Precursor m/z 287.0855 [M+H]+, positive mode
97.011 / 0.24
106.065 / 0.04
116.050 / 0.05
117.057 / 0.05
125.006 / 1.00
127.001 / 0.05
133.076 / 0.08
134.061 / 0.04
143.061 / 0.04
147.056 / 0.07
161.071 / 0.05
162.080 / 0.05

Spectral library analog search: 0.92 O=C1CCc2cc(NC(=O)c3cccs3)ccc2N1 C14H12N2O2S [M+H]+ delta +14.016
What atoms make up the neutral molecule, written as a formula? C15H14N2O2S
Canonical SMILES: Cc1ccsc1C(=O)Nc1ccc2c(c1)CCC(=O)N2
Name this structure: 3-methyl-N-(2-oxo-1,2,3,4-tetrahydroquinolin-6-yl)thiophene-2-carboxamide
Instrument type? Bruker timsTOF Pro 2
Energy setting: 60 eV
Collision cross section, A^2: 175.0
